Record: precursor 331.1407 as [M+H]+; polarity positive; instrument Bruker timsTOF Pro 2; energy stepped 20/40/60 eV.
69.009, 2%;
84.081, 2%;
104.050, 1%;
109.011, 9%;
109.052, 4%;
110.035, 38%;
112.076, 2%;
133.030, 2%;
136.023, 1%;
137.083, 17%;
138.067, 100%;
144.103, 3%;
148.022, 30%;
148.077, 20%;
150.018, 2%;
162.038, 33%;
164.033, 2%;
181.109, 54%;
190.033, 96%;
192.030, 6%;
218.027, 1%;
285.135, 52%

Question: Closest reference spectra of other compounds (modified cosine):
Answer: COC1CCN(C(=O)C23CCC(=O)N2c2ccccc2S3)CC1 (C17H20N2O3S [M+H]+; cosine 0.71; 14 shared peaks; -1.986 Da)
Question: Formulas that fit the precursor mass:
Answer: C16H18N4O4 (+1.9 ppm), C12H26O8S (-4.3 ppm), C10H20F2N4O6 (-5.1 ppm), C11H18F4N4O3 (+5.8 ppm), C15H21F2N2O2P (+7.7 ppm); 55 CHNOPSFCl formulas within 10 ppm
Question: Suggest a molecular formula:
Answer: C16H18N4O4
Question: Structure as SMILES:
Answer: O=C(O)C1c2ccccc2OCCN1C(=O)c1nn(CC)nc1C
